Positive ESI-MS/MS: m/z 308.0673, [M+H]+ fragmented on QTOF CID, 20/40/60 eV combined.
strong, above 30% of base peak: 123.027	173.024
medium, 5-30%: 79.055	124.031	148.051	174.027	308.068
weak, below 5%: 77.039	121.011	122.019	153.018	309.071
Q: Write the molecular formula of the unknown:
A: C14H11F2N3OS
Q: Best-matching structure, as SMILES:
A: c12ccccn1c(=O)n(Cc1ccc(SC(F)F)cc1)n2
Q: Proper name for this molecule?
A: 2-({4-[(difluoromethyl)sulfanyl]phenyl}methyl)-2H,3H-[1,2,4]triazolo[4,3-a]pyridin-3-one
